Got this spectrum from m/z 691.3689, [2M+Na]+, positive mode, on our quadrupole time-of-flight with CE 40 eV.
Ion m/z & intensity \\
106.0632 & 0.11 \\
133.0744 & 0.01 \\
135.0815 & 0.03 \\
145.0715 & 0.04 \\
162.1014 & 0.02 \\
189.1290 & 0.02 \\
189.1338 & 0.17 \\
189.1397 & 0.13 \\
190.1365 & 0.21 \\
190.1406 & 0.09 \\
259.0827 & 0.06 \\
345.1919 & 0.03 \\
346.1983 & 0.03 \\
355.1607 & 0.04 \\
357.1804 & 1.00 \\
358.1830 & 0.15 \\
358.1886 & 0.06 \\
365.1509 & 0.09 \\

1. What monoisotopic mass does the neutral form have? 334.1906
2. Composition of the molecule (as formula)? C19H22N6
3. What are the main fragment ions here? 357.1804 C19H22N6Na+, 189.1397 C12H17N2+, 106.0632 C5H9NNa+
4. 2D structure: CC1CN(C)c2ccccc2N(Cc2nnnn2-c2ccccc2)C1
